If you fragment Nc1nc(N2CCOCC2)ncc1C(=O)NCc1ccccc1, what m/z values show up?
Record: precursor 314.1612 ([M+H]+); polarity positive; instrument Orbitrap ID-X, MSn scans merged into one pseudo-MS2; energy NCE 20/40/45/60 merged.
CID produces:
[52.0181, 29] <C3H2N+>
[58.0651, 22] <C3H8N+>
[65.0385, 46]
[67.0290, 32]
[68.0130, 74]
[69.0446, 88]
[81.0446, 23]
[86.0599, 59] <C4H8NO+>
[91.0540, 123] <C7H7+>
[94.0399, 99] <C4H4N3+>
[95.0238, 77]
[113.0708, 75]
[135.0664, 49] <C6H7N4+>
[163.0614, 37] <C7H7N4O+>
[207.0877, 1000] <C9H11N4O2+>
[314.1612, 537] <C16H20N5O2+>
